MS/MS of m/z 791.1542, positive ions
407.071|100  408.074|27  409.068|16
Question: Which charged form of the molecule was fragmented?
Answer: [2M+Na]+
Question: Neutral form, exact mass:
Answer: 384.0814
Question: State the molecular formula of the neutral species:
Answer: C16H20N2O5S2
Question: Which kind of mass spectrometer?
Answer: Bruker timsTOF Pro 2
Question: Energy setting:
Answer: 60 eV
Question: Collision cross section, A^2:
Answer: 269.6
